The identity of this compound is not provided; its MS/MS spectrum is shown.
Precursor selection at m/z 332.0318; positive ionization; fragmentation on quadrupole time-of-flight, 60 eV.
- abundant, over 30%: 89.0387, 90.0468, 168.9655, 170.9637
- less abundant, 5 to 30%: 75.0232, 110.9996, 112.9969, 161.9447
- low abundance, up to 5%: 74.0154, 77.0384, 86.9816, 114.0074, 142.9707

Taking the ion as [M+H]+, the neutral mass is 332.0318 - 1.0073 = 331.0245 Da.
The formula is C13H18BrNO2S (+1.1 ppm, RDBE 5).
Top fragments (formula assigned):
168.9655 C7H6Br+, loss of C6H13NO2S
90.0468 C7H6+, loss of C6H13BrNO2S
89.0387 C7H5+, loss of C6H14BrNO2S
77.0384 C6H5+, loss of C7H14BrNO2S; phenyl
75.0232 C6H3+, loss of C7H16BrNO2S
Substructures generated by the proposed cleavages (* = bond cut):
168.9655 *Cc1ccc(Br)cc1
90.0468 *Cc1ccc(*)cc1
89.0387 *Cc1ccc(*)cc1
77.0384 *c1ccc(*)cc1
This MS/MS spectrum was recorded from CC(C)CNC(=O)CS(=O)Cc1ccc(Br)cc1, which has the formula C13H18BrNO2S.
Record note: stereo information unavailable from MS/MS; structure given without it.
